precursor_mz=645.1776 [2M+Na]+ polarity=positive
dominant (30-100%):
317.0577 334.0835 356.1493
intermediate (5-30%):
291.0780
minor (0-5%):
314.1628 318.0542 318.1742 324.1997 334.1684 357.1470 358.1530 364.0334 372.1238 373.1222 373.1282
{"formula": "C13H17N3O4S", "instrument": "Bruker timsTOF Pro 2", "collision_energy": "40 eV", "ccs": "235.3"}
